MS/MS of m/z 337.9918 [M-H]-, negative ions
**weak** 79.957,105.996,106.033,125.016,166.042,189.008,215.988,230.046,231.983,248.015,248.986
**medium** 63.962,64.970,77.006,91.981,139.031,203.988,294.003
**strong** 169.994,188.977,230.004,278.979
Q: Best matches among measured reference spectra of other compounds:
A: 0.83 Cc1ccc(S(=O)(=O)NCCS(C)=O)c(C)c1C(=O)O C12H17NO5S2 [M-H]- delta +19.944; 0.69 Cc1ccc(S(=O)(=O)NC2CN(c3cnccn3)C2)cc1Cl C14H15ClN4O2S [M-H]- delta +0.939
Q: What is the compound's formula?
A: C11H14ClNO5S2
Q: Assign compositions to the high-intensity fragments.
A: 278.979 C9H10ClNO3S2-, 230.004 C9H9ClNO2S-, 188.977 C7H6ClO2S-, 169.994 C3H8NO3S2-, 91.981 CH2NO2S-
Q: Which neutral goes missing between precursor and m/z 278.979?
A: C2H3O2
Q: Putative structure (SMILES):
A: Cc1c(C(=O)O)cc(Cl)cc1S(=O)(=O)NCC[S+](C)[O-]
Q: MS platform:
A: Orbitrap ID-X
Q: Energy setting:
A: 30% (normalized)
